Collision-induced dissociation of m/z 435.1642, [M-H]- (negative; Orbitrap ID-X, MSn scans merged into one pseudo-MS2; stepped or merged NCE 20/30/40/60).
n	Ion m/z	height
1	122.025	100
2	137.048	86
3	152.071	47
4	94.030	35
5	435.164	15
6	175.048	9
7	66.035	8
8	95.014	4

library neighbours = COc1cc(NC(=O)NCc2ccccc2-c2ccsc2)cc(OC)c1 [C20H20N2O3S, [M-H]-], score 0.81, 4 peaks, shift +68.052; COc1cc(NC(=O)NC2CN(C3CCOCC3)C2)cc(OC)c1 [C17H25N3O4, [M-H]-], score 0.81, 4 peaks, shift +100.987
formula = C21H23F3N4O3
fragments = 175.048 C7H6F3N2-; 94.030 C5H4NO-; 66.035 C4H4N-
smiles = COc1cccc(NC(=O)N2CCC3CN(c4ccc(C(F)(F)F)cn4)CC32)c1OC
name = N-(2,3-dimethoxyphenyl)-5-[5-(trifluoromethyl)pyridin-2-yl]-octahydropyrrolo[3,4-b]pyrrole-1-carboxamide
